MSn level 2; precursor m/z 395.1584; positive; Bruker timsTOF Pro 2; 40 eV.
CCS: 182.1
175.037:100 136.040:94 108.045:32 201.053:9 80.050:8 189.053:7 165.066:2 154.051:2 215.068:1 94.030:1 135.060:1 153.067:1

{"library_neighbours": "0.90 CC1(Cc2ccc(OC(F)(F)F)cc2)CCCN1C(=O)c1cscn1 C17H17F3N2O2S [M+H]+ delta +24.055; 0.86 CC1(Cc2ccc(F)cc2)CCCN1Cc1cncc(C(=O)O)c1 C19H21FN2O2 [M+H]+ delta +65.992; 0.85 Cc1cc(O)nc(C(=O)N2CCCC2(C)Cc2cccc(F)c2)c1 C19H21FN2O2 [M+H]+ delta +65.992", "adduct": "[M+H]+", "formula": "C20H21F3N2O3", "precursor_ion": "C20H22F3N2O3+", "fragments": "201.053 C10H8F3O+; 175.037 C8H6F3O+; 108.045 C6H6NO+", "rdbe": "10", "smiles": "CC1(Cc2ccc(OC(F)(F)F)cc2)CCCN1C(=O)c1ncoc1C1CC1", "name": "5-cyclopropyl-4-(2-methyl-2-{[4-(trifluoromethoxy)phenyl]methyl}pyrrolidine-1-carbonyl)-1,3-oxazole"}
